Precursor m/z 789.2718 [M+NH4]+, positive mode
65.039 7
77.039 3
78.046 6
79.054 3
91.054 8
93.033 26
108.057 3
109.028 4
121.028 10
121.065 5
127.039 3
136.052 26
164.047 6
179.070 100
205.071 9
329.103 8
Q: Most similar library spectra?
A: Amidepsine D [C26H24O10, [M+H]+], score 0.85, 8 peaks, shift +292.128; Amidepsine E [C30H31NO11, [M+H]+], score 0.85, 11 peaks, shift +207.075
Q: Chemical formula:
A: C37H41NO17
Q: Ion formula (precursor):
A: C37H45N2O17+
Q: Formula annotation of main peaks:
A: 179.070 C10H11O3+; 136.052 C8H8O2+; 93.033 C6H5O+
Q: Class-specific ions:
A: 77.039 = phenyl
Q: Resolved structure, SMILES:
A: COc1cc(C)c(C(=O)Oc2cc(C)c(C(=O)Oc3cc(C)c(C(=O)NC(C)C(=O)O)c(O)c3)c(OC3OC(CO)C(O)C(O)C3OC(C)=O)c2)c(OC)c1
Q: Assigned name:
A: Amidepsine H
Q: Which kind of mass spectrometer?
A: Orbitrap ID-X, MSn scans merged into one pseudo-MS2
Q: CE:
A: stepped or merged NCE 15/20/40/60
